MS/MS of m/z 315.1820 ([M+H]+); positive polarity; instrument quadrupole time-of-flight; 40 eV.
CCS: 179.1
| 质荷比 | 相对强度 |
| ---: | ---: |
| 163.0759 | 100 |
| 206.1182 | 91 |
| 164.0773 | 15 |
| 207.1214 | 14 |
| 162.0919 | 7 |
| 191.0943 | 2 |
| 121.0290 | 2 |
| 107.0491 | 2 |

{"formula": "C17H22N4O2", "smiles": "CC(C)c1ccc(O)c(C(=O)NCCn2cnnc2C2CC2)c1", "name": "N-[2-(3-cyclopropyl-4H-1,2,4-triazol-4-yl)ethyl]-2-hydroxy-5-(propan-2-yl)benzamide"}
